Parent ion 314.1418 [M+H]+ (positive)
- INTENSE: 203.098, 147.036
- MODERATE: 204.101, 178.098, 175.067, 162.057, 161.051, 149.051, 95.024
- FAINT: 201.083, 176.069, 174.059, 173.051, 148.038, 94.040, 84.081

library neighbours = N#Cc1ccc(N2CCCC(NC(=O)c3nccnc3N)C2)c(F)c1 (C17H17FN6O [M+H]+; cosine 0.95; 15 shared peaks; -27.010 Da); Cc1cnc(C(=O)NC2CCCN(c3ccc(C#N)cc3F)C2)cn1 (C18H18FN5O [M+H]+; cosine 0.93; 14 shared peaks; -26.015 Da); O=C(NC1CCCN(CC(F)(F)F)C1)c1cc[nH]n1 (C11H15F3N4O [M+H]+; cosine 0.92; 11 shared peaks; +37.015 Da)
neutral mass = 313.1339
candidate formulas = C18H20ClN3 (-0.2 ppm), C10H24ClN5O2S (+1.9 ppm), C16H16FN5O (+2.0 ppm); 34 CHNOPSFCl formulas within 10 ppm
formula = C16H16FN5O
fragments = 203.098 C12H12FN2+; 175.067 C10H8FN2+; 147.036 C8H4FN2+
diagnostic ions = 84.081 = tetrahydropyridinium (piperidine type)
smiles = N(C(=O)c1cc[nH]n1)C1CCCN(c2ccc(C#N)cc2F)C1
instrument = Bruker timsTOF Pro 2
collision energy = 40 eV
ccs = 174.1
